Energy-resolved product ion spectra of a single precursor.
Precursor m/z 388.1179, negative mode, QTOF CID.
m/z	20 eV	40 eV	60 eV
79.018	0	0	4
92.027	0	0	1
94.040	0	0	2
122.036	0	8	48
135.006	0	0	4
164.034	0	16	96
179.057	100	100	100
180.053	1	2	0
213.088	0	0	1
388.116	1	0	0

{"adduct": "[M-H]-", "formula": "C18H20ClN5O3", "smiles": "Cn1c(=O)c2c(ncn2CCCC(=O)NCc2cccc(Cl)c2)n(C)c1=O", "name": "N-[(3-chlorophenyl)methyl]-4-(1,3-dimethyl-2,6-dioxo-2,3,6,7-tetrahydro-1H-purin-7-yl)butanamide"}
